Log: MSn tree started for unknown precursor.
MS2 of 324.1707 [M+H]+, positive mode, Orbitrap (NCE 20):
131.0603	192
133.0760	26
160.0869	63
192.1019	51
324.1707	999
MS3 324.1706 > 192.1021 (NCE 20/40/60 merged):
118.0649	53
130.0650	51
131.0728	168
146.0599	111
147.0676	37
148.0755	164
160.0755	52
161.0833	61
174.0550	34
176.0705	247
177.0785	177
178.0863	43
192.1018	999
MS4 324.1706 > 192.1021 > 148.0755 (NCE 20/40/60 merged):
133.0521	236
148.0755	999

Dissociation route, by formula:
C19H22N3O2+ -(C8H8N2)-> C11H14NO2+ -(C2H4O)-> C9H10NO+
FORMULA	C19H21N3O2
SMILES	c1c2c(cc(OC)c1OC)CN(Cc1cn3ccccc3n1)CC2
